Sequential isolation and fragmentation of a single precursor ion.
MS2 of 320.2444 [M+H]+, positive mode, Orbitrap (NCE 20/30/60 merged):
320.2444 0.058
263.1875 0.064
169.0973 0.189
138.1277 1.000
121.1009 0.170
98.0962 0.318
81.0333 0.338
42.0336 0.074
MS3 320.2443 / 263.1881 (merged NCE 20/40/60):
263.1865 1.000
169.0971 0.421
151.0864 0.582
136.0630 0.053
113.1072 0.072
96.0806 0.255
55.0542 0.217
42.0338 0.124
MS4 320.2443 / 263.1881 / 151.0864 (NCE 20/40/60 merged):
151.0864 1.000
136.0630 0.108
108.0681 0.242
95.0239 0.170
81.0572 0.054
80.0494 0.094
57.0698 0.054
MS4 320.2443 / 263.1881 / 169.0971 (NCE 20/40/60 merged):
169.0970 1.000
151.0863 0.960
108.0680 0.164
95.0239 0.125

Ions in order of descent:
C17H30N5O+, minus C3H7N gives C14H23N4O+, minus C6H12N2 gives C8H11N2O+
Chemical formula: C17H29N5O. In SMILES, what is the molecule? CC1(C)CC(=NNC(=O)c2cc(C(C)(C)C)[nH]n2)CC(C)(C)N1.
